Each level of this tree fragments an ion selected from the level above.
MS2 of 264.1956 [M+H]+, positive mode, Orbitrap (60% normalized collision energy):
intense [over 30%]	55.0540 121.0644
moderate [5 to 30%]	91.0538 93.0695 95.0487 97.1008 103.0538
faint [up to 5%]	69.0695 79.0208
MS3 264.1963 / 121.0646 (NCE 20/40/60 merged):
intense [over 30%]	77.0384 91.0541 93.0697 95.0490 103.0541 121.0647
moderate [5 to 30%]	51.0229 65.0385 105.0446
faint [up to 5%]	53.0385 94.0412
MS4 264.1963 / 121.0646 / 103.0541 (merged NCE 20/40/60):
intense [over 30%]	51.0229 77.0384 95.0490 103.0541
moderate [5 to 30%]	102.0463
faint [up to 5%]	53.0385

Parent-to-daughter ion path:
C16H26NO2+, minus C8H17NO gives C8H9O+, minus H2O gives C8H7+
- Formula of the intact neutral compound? C16H25NO2
- SMILES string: C(N)CC(O)c1cccc(OCC2CCCCC2)c1
- Compound: Emixustat
